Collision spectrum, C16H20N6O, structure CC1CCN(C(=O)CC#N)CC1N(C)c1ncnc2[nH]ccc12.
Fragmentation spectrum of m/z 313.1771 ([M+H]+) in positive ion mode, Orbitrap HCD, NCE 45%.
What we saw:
81.070:11
82.065:3
98.096:29
124.076:6
149.082:100
165.102:6
173.082:15
313.177:15
